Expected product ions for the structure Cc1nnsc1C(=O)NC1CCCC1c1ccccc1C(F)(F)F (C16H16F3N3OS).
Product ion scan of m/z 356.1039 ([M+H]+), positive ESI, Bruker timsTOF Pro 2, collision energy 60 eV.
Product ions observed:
     peak_mz       Height   Annotation
======================================
     101.017         1.00
     102.015         0.04
     109.046         0.11
     139.035         0.03      C8H5F2+
     153.069         0.03
     159.042         0.43      C8H6F3+
     173.076         0.02     C12H10F+
